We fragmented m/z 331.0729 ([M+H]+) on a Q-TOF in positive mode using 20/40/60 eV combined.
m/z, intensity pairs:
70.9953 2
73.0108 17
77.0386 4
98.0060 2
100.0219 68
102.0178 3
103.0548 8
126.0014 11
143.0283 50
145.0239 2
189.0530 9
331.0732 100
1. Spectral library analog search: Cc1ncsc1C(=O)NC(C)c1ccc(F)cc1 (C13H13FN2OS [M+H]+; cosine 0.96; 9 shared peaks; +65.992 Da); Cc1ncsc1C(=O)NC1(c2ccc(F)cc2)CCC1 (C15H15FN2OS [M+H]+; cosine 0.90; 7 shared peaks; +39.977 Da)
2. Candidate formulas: C9H11FN8O3S (-0.8 ppm), C14H13F3N2O2S (+1.9 ppm), C12H12F6N2S (+9.3 ppm); 99 CHNOPSFCl formulas within 10 ppm
3. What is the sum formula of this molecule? C14H13F3N2O2S
4. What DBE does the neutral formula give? 8
5. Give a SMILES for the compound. Cc1ncsc1C(=O)NC(C)c1ccc(OC(F)(F)F)cc1
6. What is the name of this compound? 4-methyl-N-{1-[4-(trifluoromethoxy)phenyl]ethyl}-1,3-thiazole-5-carboxamide
